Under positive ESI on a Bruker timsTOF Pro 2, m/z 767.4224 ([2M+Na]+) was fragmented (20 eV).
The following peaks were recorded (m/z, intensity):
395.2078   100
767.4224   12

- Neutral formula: C20H28N4O3
